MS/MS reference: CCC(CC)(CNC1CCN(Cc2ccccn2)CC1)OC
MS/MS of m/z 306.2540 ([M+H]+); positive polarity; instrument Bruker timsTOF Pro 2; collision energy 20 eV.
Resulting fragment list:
121.0773:2.6 [C7H9N2+]
135.0925:13.9 [C8H11N2+]
140.1443:22.7 [C9H18N+]
147.0931:13.4 [C9H11N2+]
175.1238:40.4 [C11H15N2+]
274.2286:8.8 [C17H28N3+]
306.2551:100.0 [C18H32N3O+]
